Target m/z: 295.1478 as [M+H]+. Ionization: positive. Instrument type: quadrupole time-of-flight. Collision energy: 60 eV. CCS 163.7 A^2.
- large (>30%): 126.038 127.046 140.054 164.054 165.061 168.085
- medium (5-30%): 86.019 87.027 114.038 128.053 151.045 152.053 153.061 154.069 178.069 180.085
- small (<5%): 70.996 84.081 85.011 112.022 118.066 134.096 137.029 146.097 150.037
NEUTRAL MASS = 294.1402
PRECURSOR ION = C15H23N2O2S+
FRAGMENTS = 180.085 C10H14NS+; 168.085 C9H14NS+; 165.061 C9H11NS+; 164.054 C9H10NS+; 140.054 C7H10NS+; 128.053 C6H10NS+; 127.046 C6H9NS+; 126.038 C6H8NS+
FORMULA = C15H22N2O2S
RDBE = 6
GROUPS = amide; piperidine; thiazole
NAME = 3-(4,5-dimethyl-1,3-thiazol-2-yl)-1-(oxolane-3-carbonyl)piperidine
SMILES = Cc1nc(C2CCCN(C(=O)C3CCOC3)C2)sc1C
